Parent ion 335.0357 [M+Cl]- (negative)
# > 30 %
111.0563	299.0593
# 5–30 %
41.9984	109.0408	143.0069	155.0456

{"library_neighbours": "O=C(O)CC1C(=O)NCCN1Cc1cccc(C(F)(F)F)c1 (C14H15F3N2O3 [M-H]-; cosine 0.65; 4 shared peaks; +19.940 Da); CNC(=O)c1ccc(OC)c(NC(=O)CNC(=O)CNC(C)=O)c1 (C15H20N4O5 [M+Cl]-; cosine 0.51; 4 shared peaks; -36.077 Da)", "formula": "C13H14ClFN2O3", "precursor_ion": "C13H14Cl2FN2O3-", "fragments": "299.0593 C13H13ClFN2O3-, 155.0456 C6H7N2O3-, 143.0069 C7H5ClF-, 111.0563 C5H7N2O-, 41.9984 CNO-", "diagnostic_ions": "41.9984 = cyanate", "rdbe": "7", "smiles": "O=C(O)CC1C(=O)NCCN1Cc1ccc(F)cc1Cl", "instrument": "Orbitrap ID-X, MSn scans merged into one pseudo-MS2", "collision_energy": "NCE 15/20/40/60 merged"}
